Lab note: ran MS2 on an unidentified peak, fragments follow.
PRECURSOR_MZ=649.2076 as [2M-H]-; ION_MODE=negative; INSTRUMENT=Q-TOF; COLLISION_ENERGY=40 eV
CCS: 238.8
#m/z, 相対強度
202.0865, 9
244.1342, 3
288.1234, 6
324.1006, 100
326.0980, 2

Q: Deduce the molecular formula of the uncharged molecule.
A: C16H20ClNO4
Q: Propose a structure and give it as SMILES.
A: C1CC(C(=O)NC(CC)C(=O)O)(c2ccccc2Cl)CCO1
